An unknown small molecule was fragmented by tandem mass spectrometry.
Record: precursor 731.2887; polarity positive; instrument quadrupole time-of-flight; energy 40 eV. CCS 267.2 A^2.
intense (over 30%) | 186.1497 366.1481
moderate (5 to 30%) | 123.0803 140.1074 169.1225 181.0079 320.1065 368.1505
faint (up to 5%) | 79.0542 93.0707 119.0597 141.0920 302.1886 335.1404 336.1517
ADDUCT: [2M+H]+
PRECURSOR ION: C34H47N6O8S2+
FORMULA: C17H23N3O4S
GROUPS: sulfonamide; pyridine
SMILES: CCOC1CC(NS(=O)(=O)c2c[nH]c3ncccc23)C12CCOCC2
